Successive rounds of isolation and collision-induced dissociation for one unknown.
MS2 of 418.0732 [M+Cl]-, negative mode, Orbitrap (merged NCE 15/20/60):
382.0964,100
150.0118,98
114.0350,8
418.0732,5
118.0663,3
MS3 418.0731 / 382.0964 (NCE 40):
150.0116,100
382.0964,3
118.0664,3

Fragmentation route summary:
C20H18Cl2N3O3-, minus ClH gives C20H17ClN3O3-
Question: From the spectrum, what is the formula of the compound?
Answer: C20H18ClN3O3
Question: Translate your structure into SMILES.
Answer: CC(NC(=O)c1cc2cc(Cl)ccc2[nH]1)c1cccc(N2CCOC2=O)c1
